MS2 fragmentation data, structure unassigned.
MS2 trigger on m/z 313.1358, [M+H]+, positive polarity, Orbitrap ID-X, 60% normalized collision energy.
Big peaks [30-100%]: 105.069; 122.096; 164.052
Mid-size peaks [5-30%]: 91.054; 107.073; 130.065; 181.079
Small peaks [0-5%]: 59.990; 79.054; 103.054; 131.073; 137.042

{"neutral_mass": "312.1296", "precursor_ion": "C18H21N2OS+", "fragments": "164.052 C9H10NS+; 122.096 C8H12N+; 107.073 C7H9N+; 105.069 C8H9+; 91.054 C7H7+", "diagnostic_ions": "91.054 = benzyl/tropylium", "formula": "C18H20N2OS", "rdbe": "10", "groups": "aniline nitrogen; benzene ring", "smiles": "Cc1cccc(NC(S)=NC(=O)CCc2ccccc2)c1C"}
